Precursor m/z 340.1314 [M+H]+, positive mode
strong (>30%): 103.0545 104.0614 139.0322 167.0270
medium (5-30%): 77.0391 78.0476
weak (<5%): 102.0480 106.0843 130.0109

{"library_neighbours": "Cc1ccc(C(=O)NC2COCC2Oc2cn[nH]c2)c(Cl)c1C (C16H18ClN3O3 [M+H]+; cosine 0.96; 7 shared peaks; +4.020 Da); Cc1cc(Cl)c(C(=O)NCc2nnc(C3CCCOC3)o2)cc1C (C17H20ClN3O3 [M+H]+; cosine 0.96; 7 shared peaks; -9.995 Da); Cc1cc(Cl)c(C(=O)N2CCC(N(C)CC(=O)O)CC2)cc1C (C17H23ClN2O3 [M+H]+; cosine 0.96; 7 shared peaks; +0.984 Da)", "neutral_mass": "339.1237", "formula": "C17H22ClNO4", "precursor_ion": "C17H23ClNO4+", "diagnostic_ions": "77.0391 = phenyl", "groups": "carboxylic acid, amide, benzene ring, aryl chloride", "name": "3-[1-(2-chloro-4,5-dimethylphenyl)-N-(oxan-4-yl)formamido]propanoic acid", "smiles": "Cc1cc(Cl)c(C(=O)N(CCC(=O)O)C2CCOCC2)cc1C", "instrument": "Bruker timsTOF Pro 2", "collision_energy": "60 eV", "ccs": "250.5"}
